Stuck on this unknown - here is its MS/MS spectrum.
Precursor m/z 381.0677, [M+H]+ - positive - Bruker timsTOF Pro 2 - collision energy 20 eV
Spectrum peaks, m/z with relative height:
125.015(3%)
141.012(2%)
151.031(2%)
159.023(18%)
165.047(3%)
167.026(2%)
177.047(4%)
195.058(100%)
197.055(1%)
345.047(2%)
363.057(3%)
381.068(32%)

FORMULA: C17H17ClN2O4S
SMILES: O=C(O)c1csc(CNC(=O)C2(c3ccc(Cl)cc3)CCOCC2)n1
